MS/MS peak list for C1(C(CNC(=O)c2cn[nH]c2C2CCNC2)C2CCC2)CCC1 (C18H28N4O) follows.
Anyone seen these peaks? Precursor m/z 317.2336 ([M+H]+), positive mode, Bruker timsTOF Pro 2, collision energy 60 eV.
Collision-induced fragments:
strong (>30%): 92.051 119.061 135.056 146.073 147.056
medium (5-30%): 80.051 105.046 107.062 109.041 117.046 118.041 136.052 164.083
weak (<5%): 134.072 136.087
Collision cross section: 185.7
